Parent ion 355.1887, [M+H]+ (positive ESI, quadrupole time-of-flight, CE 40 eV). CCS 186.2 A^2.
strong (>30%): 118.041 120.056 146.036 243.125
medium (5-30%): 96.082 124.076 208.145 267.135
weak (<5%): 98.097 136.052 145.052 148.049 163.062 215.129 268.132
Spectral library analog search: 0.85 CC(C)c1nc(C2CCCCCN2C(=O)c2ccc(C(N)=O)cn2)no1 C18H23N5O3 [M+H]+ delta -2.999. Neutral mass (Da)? 354.1804. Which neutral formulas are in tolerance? C23H27FS (-0.9 ppm), C17H35ClOS2 (-1.0 ppm), C18H22N6O2 (+2.8 ppm), C17H29F3O2S (-7.4 ppm), C26H23F (+8.6 ppm); 51 CHNOPSFCl formulas within 10 ppm. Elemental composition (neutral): C18H22N6O2. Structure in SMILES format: C(=O)(c1nccn2ccnc12)N1CCCCCC1c1noc(C(C)C)n1.
